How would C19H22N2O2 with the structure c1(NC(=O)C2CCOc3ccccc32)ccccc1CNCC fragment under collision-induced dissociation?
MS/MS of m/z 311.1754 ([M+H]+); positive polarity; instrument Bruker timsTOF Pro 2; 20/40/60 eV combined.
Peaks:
S [> 30 %] | 105.070 [C8H9+], 106.066 [C7H8N+], 133.065 [C9H9O+], 266.118 [C17H16NO2+]
M [5–30 %] | 77.038 [C6H5+], 131.050 [C9H7O+], 238.123 [C16H16NO+], 311.176 [C19H23N2O2+]
Ion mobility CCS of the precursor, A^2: 174.4
